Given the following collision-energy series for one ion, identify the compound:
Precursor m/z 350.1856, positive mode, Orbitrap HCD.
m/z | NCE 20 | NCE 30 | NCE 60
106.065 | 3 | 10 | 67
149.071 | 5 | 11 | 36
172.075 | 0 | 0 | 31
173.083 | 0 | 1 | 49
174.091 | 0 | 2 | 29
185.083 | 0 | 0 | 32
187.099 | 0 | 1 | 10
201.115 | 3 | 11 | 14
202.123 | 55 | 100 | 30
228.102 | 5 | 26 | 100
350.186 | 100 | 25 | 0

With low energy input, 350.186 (C21H24N3O2+) is the prominent product ion; with high energy input, 228.102 (C14H14NO2+) is.
Which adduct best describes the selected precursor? [M+H]+. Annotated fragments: 228.102 C14H14NO2+, 202.123 C13H16NO+, 201.115 C13H15NO+, 187.099 C12H13NO+, 185.083 C12H11NO+, 174.091 C11H12NO+, 173.083 C11H11NO+, 172.075 C11H10NO+. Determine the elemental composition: C21H23N3O2. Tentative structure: CCn1cc(-c2ccc(OC)cc2)cc1C(=O)NC(C)c1cccnc1. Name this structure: 1-ETHYL-4-(4-METHOXYPHENYL)-N-[1-(PYRIDIN-3-YL)ETHYL]-1H-PYRROLE-2-CARBOXAMIDE.
